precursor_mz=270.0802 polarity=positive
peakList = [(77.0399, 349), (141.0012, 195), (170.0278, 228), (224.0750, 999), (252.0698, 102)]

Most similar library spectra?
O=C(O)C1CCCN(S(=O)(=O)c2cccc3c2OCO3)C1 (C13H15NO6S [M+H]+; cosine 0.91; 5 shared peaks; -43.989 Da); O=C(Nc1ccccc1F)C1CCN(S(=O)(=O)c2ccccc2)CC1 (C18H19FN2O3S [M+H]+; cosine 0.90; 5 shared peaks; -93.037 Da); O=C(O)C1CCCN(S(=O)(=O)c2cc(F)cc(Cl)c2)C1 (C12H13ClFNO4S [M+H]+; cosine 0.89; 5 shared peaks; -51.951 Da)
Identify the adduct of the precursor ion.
[M+H]+
Which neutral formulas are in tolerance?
C13H11N5S (-2.2 ppm), C12H15NO4S (+2.8 ppm), C13H16FNS2 (+7.8 ppm); 22 CHNOPSFCl formulas within 10 ppm
So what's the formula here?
C12H15NO4S
Assign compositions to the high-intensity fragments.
252.0698 C12H14NO3S+, 224.0750 C11H14NO2S+, 170.0278 C7H8NO2S+, 141.0012 C6H5O2S+, 77.0399 C6H5+
Loss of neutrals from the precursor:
H2O (water) to 252.0698, CH2O2 (formic acid (or H2O + CO)) to 224.0750
Structurally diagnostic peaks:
77.0399 = phenyl
Best-matching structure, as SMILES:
O=C(O)C1CCCN(S(=O)(=O)c2ccccc2)C1
MS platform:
Bruker timsTOF Pro 2
Collision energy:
20/40/60 eV combined
